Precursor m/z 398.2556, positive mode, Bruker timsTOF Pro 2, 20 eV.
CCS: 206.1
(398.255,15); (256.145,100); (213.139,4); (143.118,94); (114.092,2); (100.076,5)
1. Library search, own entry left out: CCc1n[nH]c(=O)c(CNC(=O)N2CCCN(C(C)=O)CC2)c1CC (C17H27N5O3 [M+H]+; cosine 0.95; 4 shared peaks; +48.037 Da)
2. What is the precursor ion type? [M+H]+
3. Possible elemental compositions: C22H31N5O2 (+1.4 ppm), C18H36FNO7 (+1.9 ppm), C19H35ClF3N3 (+2.9 ppm), C19H32F5N3 (-8.3 ppm); 35 CHNOPSFCl formulas within 10 ppm
4. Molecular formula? C22H31N5O2
5. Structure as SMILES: O=C(NC(c1nc2ccccc2[nH]1)C1CCCCC1)N1CC(N2CCC(O)C2)C1
